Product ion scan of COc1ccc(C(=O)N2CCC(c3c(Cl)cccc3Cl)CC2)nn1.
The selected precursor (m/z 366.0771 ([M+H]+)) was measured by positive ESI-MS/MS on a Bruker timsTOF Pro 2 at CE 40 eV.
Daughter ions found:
+++ 30-100%	109.0406 137.0352
++ 5-30%	81.0457 82.0296 155.0454 178.0552 228.0347 366.0784
+ 0-5%	83.0248 127.0511 143.0864 153.0187 158.9778 166.0614 177.0470 184.9925
CCS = 185.3
